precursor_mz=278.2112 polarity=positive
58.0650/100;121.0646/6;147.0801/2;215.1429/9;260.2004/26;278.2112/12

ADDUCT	[M+H]+
FORMULA	C17H27NO2
PRECURSOR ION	C17H28NO2+
FRAGMENTS	260.2004 C17H26NO+, 215.1429 C15H19O+, 58.0650 C3H8N+
CLASS	Benzenoids > Phenol ethers > Anisoles
NAME	venlafaxine
SMILES	COc1ccc(C(CN(C)C)C2(O)CCCCC2)cc1
INSTRUMENT	Orbitrap ID-X
COLLISION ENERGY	20% (normalized)
